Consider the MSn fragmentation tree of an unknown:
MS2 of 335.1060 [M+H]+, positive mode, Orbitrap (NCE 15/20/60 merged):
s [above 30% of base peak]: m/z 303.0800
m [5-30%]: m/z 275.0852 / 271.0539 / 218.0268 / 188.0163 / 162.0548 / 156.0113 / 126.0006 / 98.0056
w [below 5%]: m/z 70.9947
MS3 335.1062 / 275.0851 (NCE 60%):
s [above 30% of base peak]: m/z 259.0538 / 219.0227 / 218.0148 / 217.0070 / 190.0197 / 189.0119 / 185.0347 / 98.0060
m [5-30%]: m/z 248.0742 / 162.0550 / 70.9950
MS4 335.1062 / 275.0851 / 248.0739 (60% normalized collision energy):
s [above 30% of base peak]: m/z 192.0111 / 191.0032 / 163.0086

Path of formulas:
C16H19N2O4S+, minus C2H4O2 gives C14H15N2O2S+, minus CHN gives C13H14NO2S+
FORMULA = C16H18N2O4S
SMILES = O=C(c1scnc1COC)N1CC(C)Oc2ccc(OC)cc21
